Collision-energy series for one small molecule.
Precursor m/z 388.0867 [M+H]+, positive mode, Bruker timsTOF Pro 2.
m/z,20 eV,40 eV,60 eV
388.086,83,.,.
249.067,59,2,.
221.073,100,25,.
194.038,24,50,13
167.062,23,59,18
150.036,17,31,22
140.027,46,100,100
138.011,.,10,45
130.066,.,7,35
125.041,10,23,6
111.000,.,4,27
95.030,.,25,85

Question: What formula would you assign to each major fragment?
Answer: 125.041 C7H6FO+, 95.030 C6H4F+
Question: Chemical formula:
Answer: C19H15ClFN3O3
Question: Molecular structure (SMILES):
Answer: O=C1CC(c2nc(COc3cccc(F)c3)no2)CN1c1ccc(Cl)cc1
